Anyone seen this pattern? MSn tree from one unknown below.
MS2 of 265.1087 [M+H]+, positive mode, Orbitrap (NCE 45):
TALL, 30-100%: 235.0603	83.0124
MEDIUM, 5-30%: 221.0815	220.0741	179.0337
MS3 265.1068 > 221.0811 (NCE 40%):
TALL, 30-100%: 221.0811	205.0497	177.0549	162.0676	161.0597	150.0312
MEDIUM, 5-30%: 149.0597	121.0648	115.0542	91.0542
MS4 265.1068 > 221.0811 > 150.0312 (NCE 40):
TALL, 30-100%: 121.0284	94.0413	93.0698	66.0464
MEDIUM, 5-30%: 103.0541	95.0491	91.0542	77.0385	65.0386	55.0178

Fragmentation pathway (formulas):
C14H17O5+ -(C2H4O)-> C12H13O4+
1. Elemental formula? C14H16O5
2. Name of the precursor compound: 4,7,8-trimethoxy-3,5-dimethylchromen-2-one
3. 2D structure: COc1cc(C)c2c(OC)c(C)c(=O)oc2c1OC
4. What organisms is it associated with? Leucas inflata, Juniperus sabina
